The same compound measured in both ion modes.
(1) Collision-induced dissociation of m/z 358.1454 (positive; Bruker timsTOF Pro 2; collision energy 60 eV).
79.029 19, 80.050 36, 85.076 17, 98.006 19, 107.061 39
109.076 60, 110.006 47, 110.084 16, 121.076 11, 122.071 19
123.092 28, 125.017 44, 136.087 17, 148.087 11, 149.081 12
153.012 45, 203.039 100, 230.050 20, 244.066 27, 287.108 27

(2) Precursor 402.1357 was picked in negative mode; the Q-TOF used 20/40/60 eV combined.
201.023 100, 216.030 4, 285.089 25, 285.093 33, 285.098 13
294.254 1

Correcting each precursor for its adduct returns 357.1381 from 358.1454 as [M+H]+, 357.1375 from 402.1357 as [M+HCOO]-.
1. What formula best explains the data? C16H19N7OS
2. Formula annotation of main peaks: from the [M+H]+ precursor, 203.039 C9H7N4S+, 123.092 C7H11N2+, 109.076 C6H9N2+, 107.061 C6H7N2+, 80.050 C5H6N+
3. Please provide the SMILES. CCNC(=O)N1CCN(c2ccc3nnc(-c4ccsc4)n3n2)CC1
4. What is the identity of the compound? N-ethyl-4-[3-(thiophen-3-yl)-[1,2,4]triazolo[4,3-b]pyridazin-6-yl]piperazine-1-carboxamide
